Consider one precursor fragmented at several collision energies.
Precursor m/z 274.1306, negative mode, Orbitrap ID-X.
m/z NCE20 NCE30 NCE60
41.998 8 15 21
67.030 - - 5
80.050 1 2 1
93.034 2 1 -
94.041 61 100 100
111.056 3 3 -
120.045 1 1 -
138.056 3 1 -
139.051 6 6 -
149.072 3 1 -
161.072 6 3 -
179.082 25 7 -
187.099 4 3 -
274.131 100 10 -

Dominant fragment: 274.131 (C13H16N5O2-) at low energy, 94.041 (C4H4N3-) at high energy.
What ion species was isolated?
[M-H]-
MS2 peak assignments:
179.082 C9H11N2O2-, 94.041 C4H4N3-
What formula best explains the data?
C13H17N5O2
Structure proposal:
n1c(C)noc1C1CC(O)C(CNc2cnccn2)C1
